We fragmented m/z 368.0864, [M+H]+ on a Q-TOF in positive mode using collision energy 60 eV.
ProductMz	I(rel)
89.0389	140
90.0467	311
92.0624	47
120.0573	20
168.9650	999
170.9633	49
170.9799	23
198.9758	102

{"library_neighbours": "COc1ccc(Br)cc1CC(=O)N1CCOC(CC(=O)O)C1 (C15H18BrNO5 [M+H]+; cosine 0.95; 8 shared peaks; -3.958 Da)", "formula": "C17H22BrNO3", "smiles": "COc1ccc(Br)cc1CN1C(C(=O)O)CC2CCCCC21", "name": "1-[(5-bromo-2-methoxyphenyl)methyl]-octahydro-1H-indole-2-carboxylic acid"}
